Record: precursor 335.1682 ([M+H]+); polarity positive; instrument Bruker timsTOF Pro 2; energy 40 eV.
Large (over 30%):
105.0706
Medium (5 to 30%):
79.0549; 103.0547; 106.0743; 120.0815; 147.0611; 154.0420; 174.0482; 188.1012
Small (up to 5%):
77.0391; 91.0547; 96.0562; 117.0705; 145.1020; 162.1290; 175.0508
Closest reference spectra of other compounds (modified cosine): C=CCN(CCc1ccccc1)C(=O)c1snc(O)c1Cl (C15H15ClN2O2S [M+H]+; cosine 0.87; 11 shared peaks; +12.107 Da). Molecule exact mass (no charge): 334.1605. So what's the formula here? C17H20F2N4O. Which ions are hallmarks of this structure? 91.0547 = benzyl/tropylium, 77.0391 = phenyl. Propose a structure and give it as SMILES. C=CCN(CCc1ccccc1)C(=O)Nc1ccn(CC(F)F)n1.
